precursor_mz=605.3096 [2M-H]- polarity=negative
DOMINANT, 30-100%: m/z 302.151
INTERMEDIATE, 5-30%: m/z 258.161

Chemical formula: C16H21N3O3. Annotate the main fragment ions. 302.151 C16H20N3O3-; 258.161 C15H20N3O-. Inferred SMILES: O=C(NC1(C(=O)O)CC1)c1ccc(N2CCCCCC2)nc1. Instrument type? Bruker timsTOF Pro 2. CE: 40 eV. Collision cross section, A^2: 250.3.
